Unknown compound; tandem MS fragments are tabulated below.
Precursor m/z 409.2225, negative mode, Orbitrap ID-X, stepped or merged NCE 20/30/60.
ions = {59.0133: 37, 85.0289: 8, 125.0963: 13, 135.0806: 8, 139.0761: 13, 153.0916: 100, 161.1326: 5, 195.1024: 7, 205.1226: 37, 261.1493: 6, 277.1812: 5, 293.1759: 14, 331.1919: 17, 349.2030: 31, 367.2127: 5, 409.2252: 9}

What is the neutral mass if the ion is [M-H]-? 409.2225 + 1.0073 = 410.2298 Da.
Accurate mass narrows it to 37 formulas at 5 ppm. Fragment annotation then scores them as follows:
C22H34O7 -1.7 ppm, 100%
C17H31N8O2P -2.4 ppm, 96%
C13H28F2N10O3 -3.9 ppm, 100%
C23H30N4O3 -4.9 ppm, 100%
Rather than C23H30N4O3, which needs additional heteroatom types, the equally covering C22H34O7 is selected (-1.7 ppm, RDBE 6).
Subformula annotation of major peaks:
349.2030 C20H29O5-, loss of acetic acid (C2H4O2)
331.1919 C20H27O4-, loss of C2H6O3
293.1759 C17H25O4-, loss of C5H8O3
205.1226 C13H17O2-, loss of C9H16O5
153.0916 C9H13O2-, loss of C13H20O5
139.0761 C8H11O2-, loss of C14H22O5
125.0963 C8H13O-, loss of C14H20O6
85.0289 C4H5O2-, loss of C18H28O5
59.0133 C2H3O2-, loss of C20H30O5; acetate or sugar cross-ring ion
Classify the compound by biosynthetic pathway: Terpenoids > Diterpenoids
What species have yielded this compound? Excoecaria cochinchinensis
The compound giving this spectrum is Isoforskolin, C22H34O7, SMILES C=CC1(C)CC(=O)C2(O)C(C)(O1)C(O)C(OC(C)=O)C1C(C)(C)CCC(O)C12C.
Note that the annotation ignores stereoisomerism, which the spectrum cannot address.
